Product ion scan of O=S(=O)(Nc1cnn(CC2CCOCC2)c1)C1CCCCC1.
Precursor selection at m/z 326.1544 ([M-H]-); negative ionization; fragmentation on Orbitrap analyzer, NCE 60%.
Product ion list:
Intense, above 30% of base peak: [63.9619 [O2S-]]
Moderate, 5-30%: [61.9700 [NOS-],147.0478 [C6H11O2S-]]
Faint, below 5%: [79.9568 [O3S-],81.0326 [C3H3N3-],143.9865 [C3H2N3O2S-],180.1133 [C9H14N3O-],227.0726,243.0674 [C9H13N3O3S-],326.1536 [C15H24N3O3S-]]
